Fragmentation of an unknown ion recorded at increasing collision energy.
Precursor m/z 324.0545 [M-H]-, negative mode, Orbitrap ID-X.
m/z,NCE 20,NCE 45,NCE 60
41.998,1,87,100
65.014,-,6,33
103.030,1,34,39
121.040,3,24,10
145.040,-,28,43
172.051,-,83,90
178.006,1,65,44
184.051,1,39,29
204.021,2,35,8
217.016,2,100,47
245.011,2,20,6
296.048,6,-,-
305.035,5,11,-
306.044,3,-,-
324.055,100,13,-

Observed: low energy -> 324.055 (C17H11ClN3O2-) base peak; high energy -> 41.998 (CNO-) base peak.
Product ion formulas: 245.011 C12H6ClN2O2-, 217.016 C11H6ClN2O-, 184.051 C10H6N3O-, 121.040 C6H5N2O-, 103.030 C6H3N2-, 41.998 CNO-
Neutral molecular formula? C17H12ClN3O2
Predicted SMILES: O=C(NN=Cc1ccc(-c2ccc(Cl)cc2)o1)c1cccnc1
